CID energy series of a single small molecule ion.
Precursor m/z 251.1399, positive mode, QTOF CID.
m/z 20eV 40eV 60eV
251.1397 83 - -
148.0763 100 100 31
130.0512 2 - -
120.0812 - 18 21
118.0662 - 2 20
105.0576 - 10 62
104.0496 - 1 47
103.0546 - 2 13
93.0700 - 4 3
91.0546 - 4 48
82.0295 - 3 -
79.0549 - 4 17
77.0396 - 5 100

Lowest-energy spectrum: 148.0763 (C9H10NO+) on top. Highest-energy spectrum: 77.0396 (C6H5+) on top.
adduct: [M+H]+
formula: C13H18N2O3
name: 1-[4-(dimethylamino)benzoyl]-3-(hydroxymethyl)azetidin-3-ol
smiles: CN(C)c1ccc(C(=O)N2CC(O)(CO)C2)cc1
